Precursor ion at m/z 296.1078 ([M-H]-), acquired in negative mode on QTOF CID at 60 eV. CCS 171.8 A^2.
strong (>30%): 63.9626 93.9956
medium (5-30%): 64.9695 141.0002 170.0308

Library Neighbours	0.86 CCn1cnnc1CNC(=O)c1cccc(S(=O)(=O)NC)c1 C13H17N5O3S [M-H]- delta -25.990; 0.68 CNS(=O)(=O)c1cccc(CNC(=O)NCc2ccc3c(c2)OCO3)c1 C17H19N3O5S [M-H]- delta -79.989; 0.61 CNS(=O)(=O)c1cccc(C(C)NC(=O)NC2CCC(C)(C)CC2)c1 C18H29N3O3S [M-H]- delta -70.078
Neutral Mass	297.1147
Candidate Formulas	C13H19N3O3S (+1.2 ppm), C12H21ClFNO4 (+2.6 ppm), C12H24ClNO3S (-4.9 ppm), C9H21ClN5O2P (+9.9 ppm); 32 CHNOPSFCl formulas within 10 ppm
Formula	C13H19N3O3S
Fragments	141.0002 C6H5O2S-, 93.9956 CH4NO2S-, 64.9695 HO2S-, 63.9626 O2S-
Smiles	c1cc(CNC(=O)N2CCCC2)cc(S(=O)(=O)NC)c1
